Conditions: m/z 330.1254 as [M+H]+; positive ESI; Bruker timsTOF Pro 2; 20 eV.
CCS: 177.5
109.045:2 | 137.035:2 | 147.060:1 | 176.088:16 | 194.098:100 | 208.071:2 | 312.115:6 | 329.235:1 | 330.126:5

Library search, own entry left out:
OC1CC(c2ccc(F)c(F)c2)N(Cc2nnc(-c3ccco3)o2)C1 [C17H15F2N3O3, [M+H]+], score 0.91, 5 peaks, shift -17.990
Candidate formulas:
C17H16FN3O3 (+1.7 ppm), C10H21F2N5OS2 (+7.8 ppm), C12H14F3N7O (-9.3 ppm); 54 CHNOPSFCl formulas within 10 ppm
Molecular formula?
C17H16FN3O3
For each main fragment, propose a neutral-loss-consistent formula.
312.115 C17H15FN3O2+, 194.098 C11H13FNO+, 176.088 C11H11FN+
Substructures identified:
alcohol; tertiary amine; benzene ring; pyrrolidine; furan; aryl fluoride
In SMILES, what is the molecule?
OC1CC(c2ccc(F)cc2)N(Cc2nnc(-c3ccco3)o2)C1
